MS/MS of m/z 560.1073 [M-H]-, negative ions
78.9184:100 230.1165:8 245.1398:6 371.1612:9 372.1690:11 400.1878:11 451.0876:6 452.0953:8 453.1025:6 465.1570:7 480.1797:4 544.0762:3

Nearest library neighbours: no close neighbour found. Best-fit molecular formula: C23H28BrN7O3S. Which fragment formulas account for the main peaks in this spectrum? 480.1797 C23H26N7O3S-, 465.1570 C22H23N7O3S-, 453.1025 C21H22BrN6O-, 451.0876 C21H20BrN6O-, 78.9184 Br-. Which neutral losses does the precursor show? BrH (hydrogen bromide) to 480.1797. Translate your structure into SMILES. CNS(=O)(=O)c1ccccc1Nc1nc(Nc2ccc(N3CCN(C)CC3)cc2OC)ncc1Br. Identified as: ALK inhibitor 1. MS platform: Orbitrap ID-X. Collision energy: NCE 45%.
